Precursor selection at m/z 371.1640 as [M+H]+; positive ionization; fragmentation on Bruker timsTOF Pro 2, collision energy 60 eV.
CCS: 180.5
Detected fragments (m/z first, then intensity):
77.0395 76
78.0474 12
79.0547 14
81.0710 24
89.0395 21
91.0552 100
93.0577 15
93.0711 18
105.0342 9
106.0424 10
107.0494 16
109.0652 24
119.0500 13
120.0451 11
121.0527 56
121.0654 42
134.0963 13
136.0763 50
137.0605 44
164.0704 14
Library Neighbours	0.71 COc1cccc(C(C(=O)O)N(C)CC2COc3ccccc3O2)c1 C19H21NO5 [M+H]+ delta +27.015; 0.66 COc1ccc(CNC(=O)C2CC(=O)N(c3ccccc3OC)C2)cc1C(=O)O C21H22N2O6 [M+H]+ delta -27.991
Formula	C17H26N2O5S
Fragments	136.0763 C8H10NO+; 91.0552 C7H7+; 77.0395 C6H5+
Groups	amide; methoxy; sulfonamide; benzene ring
Smiles	CCC(=O)NCc1cc(S(=O)(=O)N(C)CC2CCOC2)ccc1OC
